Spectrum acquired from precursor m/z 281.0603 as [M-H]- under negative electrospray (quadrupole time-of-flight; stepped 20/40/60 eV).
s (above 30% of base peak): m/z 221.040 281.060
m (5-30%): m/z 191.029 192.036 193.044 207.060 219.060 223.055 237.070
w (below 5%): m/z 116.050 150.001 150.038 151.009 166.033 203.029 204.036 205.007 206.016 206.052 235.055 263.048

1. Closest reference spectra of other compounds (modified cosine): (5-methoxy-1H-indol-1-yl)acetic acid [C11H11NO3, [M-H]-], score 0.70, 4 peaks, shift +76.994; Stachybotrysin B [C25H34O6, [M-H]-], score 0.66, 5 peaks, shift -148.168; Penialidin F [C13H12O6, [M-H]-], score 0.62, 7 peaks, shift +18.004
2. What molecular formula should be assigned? C12H14N2O4S
3. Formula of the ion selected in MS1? C12H13N2O4S-
4. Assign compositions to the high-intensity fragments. 237.070 C11H13N2O2S-; 223.055 C10H11N2O2S-; 221.040 C10H9N2O2S-; 207.060 C10H11N2OS-; 193.044 C9H9N2OS-
5. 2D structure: CCc1c(C)sc2[nH]c(COCC(=O)O)nc(=O)c12
